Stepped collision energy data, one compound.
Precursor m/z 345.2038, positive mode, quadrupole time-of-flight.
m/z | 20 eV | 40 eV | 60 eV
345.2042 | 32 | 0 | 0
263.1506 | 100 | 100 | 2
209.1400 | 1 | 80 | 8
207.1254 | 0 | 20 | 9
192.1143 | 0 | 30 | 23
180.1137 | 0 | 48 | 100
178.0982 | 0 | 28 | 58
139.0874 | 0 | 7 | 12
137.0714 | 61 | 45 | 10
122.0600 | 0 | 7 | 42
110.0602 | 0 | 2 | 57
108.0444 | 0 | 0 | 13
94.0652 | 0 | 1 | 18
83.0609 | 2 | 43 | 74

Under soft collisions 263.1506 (C13H19N4O2+) leads; under hard collisions 180.1137 (C9H14N3O+) leads.
- Which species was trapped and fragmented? [M+H]+
- Peak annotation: 263.1506 C13H19N4O2+; 207.1254 C10H15N4O+; 192.1143 C10H14N3O+; 180.1137 C9H14N3O+; 178.0982 C9H12N3O+; 139.0874 C7H11N2O+; 137.0714 C7H9N2O+; 122.0600 C7H8NO+
- What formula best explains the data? C17H24N6O2
- Structure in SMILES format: Cc1cnn(CCC(=O)N2CCC(c3cc(O)nc(N(C)C)n3)C2)c1
